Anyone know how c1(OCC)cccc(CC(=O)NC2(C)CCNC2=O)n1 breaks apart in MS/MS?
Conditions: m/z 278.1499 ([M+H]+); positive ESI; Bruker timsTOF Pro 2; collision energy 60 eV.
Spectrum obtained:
m/z Relative Annotation
80.0496 100 C5H6N+
108.0449 28 C6H6NO+
81.0337 20 C5H5O+
77.0387 8 C6H5+
136.0761 7 C8H10NO+
90.0342 7 C6H4N+
91.0543 6
98.0605 6 C5H8NO+
CCS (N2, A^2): 163.7
